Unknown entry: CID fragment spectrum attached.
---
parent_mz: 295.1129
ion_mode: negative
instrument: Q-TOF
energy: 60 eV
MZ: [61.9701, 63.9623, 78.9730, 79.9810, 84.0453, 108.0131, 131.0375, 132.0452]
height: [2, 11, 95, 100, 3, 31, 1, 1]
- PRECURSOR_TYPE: [M-H]-
- How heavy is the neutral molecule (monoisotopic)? 296.1195
- Which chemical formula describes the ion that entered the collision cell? C14H19N2O3S-
- Can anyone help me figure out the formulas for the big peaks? 108.0131 C2H6NO2S-, 79.9810 H2NO2S-, 78.9730 HNO2S-
- The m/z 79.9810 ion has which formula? H2NO2S-
- what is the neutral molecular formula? C14H20N2O3S
- Determine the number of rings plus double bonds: 6
- What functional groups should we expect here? lactam, sulfonamide, benzene ring
- Output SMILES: CCS(=O)(=O)NCc1ccccc1CN1CCCC1=O
- State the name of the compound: N-({2-[(2-oxopyrrolidin-1-yl)methyl]phenyl}methyl)ethane-1-sulfonamide
